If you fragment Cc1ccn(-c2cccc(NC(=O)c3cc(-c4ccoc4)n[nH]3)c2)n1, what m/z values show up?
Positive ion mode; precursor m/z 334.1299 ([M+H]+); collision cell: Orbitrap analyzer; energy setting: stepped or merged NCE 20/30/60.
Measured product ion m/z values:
51.023 9 C4H3+
53.038 2
65.038 2
77.038 22 C6H5+
95.049 29
105.033 30 C7H5O+
105.044 9 C6H5N2+
106.028 4
106.065 3
132.068 2
133.039 3 C7H5N2O+
133.076 4
134.060 2
151.050 2
161.035 26 C8H5N2O2+
174.103 94 C10H12N3+
179.045 100
334.130 41 C18H16N5O2+
